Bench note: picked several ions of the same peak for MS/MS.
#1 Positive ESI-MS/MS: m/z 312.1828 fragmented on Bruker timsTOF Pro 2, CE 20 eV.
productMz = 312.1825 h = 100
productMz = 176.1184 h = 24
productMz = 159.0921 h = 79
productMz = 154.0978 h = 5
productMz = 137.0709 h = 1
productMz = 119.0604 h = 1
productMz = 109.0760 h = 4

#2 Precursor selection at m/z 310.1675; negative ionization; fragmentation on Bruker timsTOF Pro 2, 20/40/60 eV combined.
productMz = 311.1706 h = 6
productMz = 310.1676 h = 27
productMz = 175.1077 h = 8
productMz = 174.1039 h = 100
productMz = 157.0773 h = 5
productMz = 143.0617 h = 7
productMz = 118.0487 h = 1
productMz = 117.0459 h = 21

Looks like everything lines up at 311.1755 from 312.1828 as [M+H]+; 311.1748 from 310.1675 as [M-H]- neutral.
formula	C17H21N5O
fragments	from the [M+H]+ precursor, 176.1184 C10H14N3+; 159.0921 C10H11N2+; 154.0978 C7H12N3O+; 109.0760 C6H9N2+
smiles	CCC(NC(=O)Cc1c(C)n[nH]c1C)c1nc2ccccc2[nH]1
